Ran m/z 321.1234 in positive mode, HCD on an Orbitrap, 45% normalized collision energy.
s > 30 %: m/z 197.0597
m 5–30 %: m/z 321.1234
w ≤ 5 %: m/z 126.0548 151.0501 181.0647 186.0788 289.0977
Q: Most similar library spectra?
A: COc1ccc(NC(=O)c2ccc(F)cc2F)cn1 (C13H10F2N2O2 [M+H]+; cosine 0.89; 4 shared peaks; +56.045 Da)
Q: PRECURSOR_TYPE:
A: [M+H]+
Q: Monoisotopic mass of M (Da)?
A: 320.1161
Q: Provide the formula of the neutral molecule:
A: C19H16N2O3
Q: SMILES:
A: COc1ccc(NC(=O)c2ccccc2Oc2ccccc2)cn1
